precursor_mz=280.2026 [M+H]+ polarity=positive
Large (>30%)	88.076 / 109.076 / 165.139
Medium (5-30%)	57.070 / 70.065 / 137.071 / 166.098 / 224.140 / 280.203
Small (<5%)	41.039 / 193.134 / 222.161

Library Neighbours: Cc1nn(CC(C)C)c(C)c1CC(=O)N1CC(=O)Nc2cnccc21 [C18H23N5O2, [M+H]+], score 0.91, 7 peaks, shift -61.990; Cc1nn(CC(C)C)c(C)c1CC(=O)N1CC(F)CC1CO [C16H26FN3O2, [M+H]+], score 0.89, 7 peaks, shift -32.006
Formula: C15H25N3O2
Groups: amide, alcohol, pyrazole
Smiles: Cc1nn(CC(C)C)c(C)c1CC(=O)N1CC(C)(O)C1
Instrument: Orbitrap ID-X
Collision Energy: NCE 45%
